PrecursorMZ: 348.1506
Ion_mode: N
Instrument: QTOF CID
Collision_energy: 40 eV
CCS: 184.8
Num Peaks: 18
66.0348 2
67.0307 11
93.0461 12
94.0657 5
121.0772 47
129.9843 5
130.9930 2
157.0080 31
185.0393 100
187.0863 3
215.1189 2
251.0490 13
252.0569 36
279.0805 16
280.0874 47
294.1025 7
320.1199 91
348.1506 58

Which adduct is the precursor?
[M-H]-
What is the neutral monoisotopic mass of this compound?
349.1572
Which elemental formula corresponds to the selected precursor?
C16H22N5O2S-
Exercise: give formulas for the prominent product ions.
320.1199 C14H18N5O2S-, 280.0874 C11H14N5O2S-, 279.0805 C11H13N5O2S-, 252.0569 C9H10N5O2S-, 251.0490 C9H9N5O2S-, 185.0393 C7H9N2O2S-, 157.0080 C5H5N2O2S-, 121.0772 C7H9N2-
Ion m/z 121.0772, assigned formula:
C7H9N2-
Mass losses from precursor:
C2H4 (ethylene) to 320.1199
Chemical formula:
C16H23N5O2S
How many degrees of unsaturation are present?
8
Which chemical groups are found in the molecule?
aniline nitrogen; sulfonamide; pyrazole
Proposed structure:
Cc1c(NS(=O)(=O)c2ccnn2C2CCC2)cnn1C1CCCC1
